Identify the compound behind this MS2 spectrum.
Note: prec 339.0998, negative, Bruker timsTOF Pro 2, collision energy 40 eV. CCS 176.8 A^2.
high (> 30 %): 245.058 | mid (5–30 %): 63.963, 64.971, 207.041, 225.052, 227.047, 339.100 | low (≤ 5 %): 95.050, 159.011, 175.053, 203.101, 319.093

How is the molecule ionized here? [M-H]-
Exact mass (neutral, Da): 340.1068
State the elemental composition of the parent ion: C13H18F3N2O3S-
What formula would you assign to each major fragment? 245.058 C7H12F3N2O2S-; 227.047 C7H10F3N2OS-; 207.041 C7H9F2N2OS-; 64.971 HO2S-; 63.963 O2S-
Which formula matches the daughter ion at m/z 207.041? C7H9F2N2OS-
For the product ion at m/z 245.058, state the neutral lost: C6H6O
Anyone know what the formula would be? C13H19F3N2O3S
Sum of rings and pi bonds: 4
Substructures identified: tertiary amine; sulfonamide; piperidine; furan; trifluoromethyl
Structure, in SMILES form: Cc1cc(S(=O)(=O)NC2CCN(CC(F)(F)F)CC2)c(C)o1
Identified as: 2,5-dimethyl-N-[1-(2,2,2-trifluoroethyl)piperidin-4-yl]furan-3-sulfonamide
